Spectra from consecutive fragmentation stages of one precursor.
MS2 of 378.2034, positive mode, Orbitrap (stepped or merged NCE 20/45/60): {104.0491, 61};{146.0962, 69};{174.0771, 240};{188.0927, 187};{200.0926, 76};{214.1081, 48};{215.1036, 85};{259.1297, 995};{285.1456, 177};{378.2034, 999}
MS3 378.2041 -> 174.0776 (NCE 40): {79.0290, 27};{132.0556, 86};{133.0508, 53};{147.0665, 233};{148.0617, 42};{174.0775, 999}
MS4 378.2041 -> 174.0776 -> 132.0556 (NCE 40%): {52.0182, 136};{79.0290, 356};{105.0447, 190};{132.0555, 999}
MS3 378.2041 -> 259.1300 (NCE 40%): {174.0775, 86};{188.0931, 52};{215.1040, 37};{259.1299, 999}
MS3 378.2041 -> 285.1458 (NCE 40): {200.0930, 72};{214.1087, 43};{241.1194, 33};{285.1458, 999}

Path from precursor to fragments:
C20H24N7O+ -(C12H16N2O)-> C8H8N5+ -(CH2N2)-> C7H6N3+
C20H24N7O+ -(C8H9N)-> C12H15N6O+
C20H24N7O+ -(C6H7N)-> C14H17N6O+
{"adduct": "[M+H]+", "formula": "C20H23N7O", "smiles": "c1ccc(N2CCN(c3nc(N4CCOCC4)c4nccnc4n3)CC2)cc1", "name": "4-[2-(4-phenylpiperazinyl)pteridin-4-yl]morpholine"}
